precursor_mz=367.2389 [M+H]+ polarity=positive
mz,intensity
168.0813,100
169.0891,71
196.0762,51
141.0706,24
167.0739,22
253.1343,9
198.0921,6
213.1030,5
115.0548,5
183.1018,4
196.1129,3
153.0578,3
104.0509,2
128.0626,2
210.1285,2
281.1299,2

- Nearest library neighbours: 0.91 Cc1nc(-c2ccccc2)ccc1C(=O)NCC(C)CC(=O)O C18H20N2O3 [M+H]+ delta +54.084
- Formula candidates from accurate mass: C23H30N2O2 (+2.4 ppm), C22H35ClO2 (-2.6 ppm), C20H34ClF3 (+4.1 ppm), C28H30 (-8.5 ppm); 32 CHNOPSFCl formulas within 10 ppm
- What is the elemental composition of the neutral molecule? C23H30N2O2
- What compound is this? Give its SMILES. Cc1nc(-c2ccccc2)ccc1C(=O)NCC1CCCOC1C(C)(C)C
- Exam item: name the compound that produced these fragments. N-[(2-tert-butyloxan-3-yl)methyl]-2-methyl-6-phenylpyridine-3-carboxamide
- Which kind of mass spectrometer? Bruker timsTOF Pro 2
- Which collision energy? 60 eV
- CCS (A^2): 200.9
